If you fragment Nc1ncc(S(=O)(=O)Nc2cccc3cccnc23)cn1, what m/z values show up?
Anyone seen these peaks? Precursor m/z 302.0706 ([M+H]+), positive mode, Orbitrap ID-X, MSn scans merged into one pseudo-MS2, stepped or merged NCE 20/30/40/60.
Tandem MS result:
+ [<5%]: 64.031 134.060 236.093 302.071. ++ [5-30%]: 63.023 90.046 116.050 143.061. +++ [>30%]: 89.039 117.057 144.068.
